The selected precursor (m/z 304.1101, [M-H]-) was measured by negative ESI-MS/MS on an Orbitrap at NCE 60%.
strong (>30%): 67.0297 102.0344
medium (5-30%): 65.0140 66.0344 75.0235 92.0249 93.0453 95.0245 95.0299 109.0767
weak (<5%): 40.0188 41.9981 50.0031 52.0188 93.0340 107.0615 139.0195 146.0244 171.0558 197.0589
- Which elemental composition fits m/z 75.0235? C6H3-
- To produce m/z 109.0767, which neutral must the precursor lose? C9H6FNO3
- MolecularFormula: C15H16FN3O3
- Index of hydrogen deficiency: 9
- Structure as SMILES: CC(C)n1ccc(C(=O)NC(C(=O)O)c2ccccc2F)n1
